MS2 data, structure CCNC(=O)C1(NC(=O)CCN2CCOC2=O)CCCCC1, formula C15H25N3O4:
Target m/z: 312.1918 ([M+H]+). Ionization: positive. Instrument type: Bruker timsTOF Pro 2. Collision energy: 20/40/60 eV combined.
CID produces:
Mz:98.0966, i:0.125, assignment:C6H12N+; Mz:100.0398, i:1.000, assignment:C4H6NO2+; Mz:142.0503, i:0.926, assignment:C6H8NO3+; Mz:239.1394, i:0.690, assignment:C12H19N2O3+; Mz:267.1365, i:0.081, assignment:C13H19N2O4+; Mz:267.1420, i:0.028
Ion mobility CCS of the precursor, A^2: 170.5
